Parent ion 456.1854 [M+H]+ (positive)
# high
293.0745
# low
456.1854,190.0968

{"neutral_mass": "455.1780", "candidate_formulas": "C26H25N5OS (+0.3 ppm), C12H31FN5O10P (-2.5 ppm), C17H30F5NO5S (+3.6 ppm), C17H25N7O8 (+3.7 ppm), C19H35Cl2F4NS (-4.9 ppm); 103 CHNOPSFCl formulas within 5 ppm", "formula": "C26H25N5OS", "precursor_ion": "C26H26N5OS+", "rdbe": "17", "name": "1-{8-METHYL-6-PHENYL-4H,5H,6H-THIENO[2,3-E]INDAZOLE-2-CARBONYL}-4-(PYRIDIN-2-YL)PIPERAZINE", "smiles": "c12cc(C(=O)N3CCN(c4ccccn4)CC3)sc1-c1c(C)nn(-c3ccccc3)c1CC2", "instrument": "Orbitrap ID-X", "collision_energy": "NCE 20%"}
